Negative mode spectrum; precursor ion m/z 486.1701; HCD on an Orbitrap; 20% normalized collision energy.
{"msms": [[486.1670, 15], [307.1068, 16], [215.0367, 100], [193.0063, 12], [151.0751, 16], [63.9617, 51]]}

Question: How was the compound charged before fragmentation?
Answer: [M-H]-
Question: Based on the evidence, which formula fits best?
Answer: C24H29N3O6S
Question: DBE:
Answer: 12
Question: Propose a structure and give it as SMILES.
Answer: COc1cc(CS(=O)(=O)c2nc3ccccc3n2CC(=O)N2CC(C)OC(C)C2)cc(OC)c1
